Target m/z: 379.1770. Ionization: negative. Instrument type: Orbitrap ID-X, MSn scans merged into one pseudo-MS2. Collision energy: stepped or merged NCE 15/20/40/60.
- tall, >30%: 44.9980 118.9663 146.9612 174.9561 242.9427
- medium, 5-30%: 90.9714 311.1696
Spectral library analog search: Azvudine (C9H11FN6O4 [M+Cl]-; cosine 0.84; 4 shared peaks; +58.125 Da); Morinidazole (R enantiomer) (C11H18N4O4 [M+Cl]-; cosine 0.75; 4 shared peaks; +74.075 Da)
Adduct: [M+Cl]-
Anyone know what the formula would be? C16H24N8O
What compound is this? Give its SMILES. Cc1nc(C2CCN(C)CC2)c2n1CCN(C(=O)Cn1cnnn1)C2
